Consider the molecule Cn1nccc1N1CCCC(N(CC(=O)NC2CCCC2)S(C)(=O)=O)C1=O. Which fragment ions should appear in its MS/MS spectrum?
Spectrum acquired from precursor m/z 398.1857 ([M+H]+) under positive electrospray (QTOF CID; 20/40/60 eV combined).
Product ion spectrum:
193.1095 | 100 <C9H13N4O+> / 398.1874 | 93 <C17H28N5O4S+> / 319.2009 | 66 <C16H25N5O2+> / 207.1250 | 47 <C10H15N4O+> / 205.1096 | 46 <C10H13N4O+> / 318.1937 | 45 <C16H24N5O2+> / 165.1145 | 36 <C8H13N4+> / 234.1123 | 35
CCS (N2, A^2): 194.9
